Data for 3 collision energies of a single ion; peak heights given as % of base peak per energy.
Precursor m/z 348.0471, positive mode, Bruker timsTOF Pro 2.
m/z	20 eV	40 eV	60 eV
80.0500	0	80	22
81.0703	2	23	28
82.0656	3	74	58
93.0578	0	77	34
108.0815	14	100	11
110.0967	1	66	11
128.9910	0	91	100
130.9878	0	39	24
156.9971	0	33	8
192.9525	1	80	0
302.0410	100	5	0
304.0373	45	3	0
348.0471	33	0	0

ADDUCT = [M+H]+
FRAGMENTS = 192.9525 C6H3ClFO2S+; 128.9910 C6H3ClF+; 110.0967 C7H12N+; 93.0578 C6H7N+; 82.0656 C5H8N+; 81.0703 C6H9+; 80.0500 C5H6N+
FORMULA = C14H15ClFNO4S
SMILES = O=C(O)C1CC12CCN(S(=O)(=O)c1cc(F)ccc1Cl)CC2
